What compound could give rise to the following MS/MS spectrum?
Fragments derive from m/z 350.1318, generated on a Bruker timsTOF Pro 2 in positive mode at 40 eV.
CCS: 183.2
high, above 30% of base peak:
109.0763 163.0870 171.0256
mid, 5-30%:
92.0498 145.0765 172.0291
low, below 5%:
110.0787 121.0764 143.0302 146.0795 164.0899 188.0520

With [M+H]+ as the ion type, we get M = 350.1318 - 1.0073 = 349.1245.
Mass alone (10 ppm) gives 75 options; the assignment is C17H17F2N3O3, error +2.1 ppm, RDBE 10.
How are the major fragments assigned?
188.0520 C8H8F2NO2+, loss of C9H10N2O
171.0256 C8H5F2O2+, loss of C9H13N3O
163.0870 C9H11N2O+, loss of C8H7F2NO2
145.0765 C9H9N2+, loss of C8H9F2NO3
143.0302 C7H5F2O+, loss of C10H13N3O2
121.0764 C7H9N2+, loss of C10H9F2NO3
109.0763 C6H9N2+, loss of C11H9F2NO3
92.0498 C6H6N+, loss of C11H12F2N2O3
Substructures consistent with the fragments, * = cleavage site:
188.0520 *NC(=O)c1cccc(OC(F)F)c1
171.0256 *C(=O)c1cccc(OC(F)F)c1
163.0870 *CCC(=O)Nc1cccc(C)n1
143.0302 *c1cccc(OC(F)F)c1
With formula C17H17F2N3O3, the structure that explains the spectrum is Cc1cccc(NC(=O)CCNC(=O)c2cccc(OC(F)F)c2)n1.
